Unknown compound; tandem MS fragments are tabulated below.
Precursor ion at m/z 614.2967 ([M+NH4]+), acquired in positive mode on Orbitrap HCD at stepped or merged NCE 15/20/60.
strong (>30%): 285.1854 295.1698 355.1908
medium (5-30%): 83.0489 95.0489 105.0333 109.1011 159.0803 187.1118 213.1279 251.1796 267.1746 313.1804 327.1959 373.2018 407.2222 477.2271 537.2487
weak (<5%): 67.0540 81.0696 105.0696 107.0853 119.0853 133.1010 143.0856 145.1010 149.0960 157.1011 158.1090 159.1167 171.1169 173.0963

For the [M+NH4]+ case the neutral comes to 614.2967 - 18.0338 = 596.2629 Da.
With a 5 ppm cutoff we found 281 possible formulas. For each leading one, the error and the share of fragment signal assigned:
C26H40N6O8S +0.1 ppm, 100%
C34H44O5S2 -0.2 ppm, 100%
C29H37ClN8O4 +0.4 ppm, 100%
C28H37N8O5P +0.7 ppm, 100%
C33H40O10 +1.2 ppm, 100%
Fragment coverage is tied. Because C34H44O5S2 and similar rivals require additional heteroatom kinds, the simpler C33H40O10 is chosen (+1.2 ppm; RDBE 14).
Breaking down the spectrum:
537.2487 C31H37O8+, loss of C2H7NO2
477.2271 C29H33O6+, loss of C4H11NO4
373.2018 C22H29O5+, loss of C11H15NO5
355.1908 C22H27O4+, loss of C11H17NO6
159.0803 C11H11O+, loss of C22H33NO9
105.0333 C7H5O+, loss of C26H39NO9; benzoyl
83.0489 C5H7O+, loss of C28H37NO9
Which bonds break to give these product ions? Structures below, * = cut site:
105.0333 *C(=O)c1ccccc1
With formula C33H40O10, the structure that explains the spectrum is CC(=O)OC1C(C)=CC(=O)C(OC(C)=O)C(C)(C)C=CC(C)C(=O)C2(OC(C)=O)CC(C)C(OC(=O)c3ccccc3)C12.
